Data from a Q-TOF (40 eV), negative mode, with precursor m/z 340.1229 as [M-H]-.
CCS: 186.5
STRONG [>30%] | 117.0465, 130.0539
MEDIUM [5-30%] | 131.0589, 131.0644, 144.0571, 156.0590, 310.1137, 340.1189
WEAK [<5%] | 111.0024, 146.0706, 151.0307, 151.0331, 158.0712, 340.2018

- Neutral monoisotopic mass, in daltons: 341.1295
- What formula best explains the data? C19H20ClN3O
- Assign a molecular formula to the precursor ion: C19H19ClN3O-
- Which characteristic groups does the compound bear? alcohol; tertiary amine; benzene ring; pyrrolidine; pyrazole; aryl chloride
- Best-matching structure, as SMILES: c12cc(CN3CC(CO)C(c4ccc(Cl)cc4)C3)ccc1cn[nH]2
- Assigned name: [(3S,4R)-4-(4-chlorophenyl)-1-[(1H-indazol-6-yl)methyl]pyrrolidin-3-yl]methanol
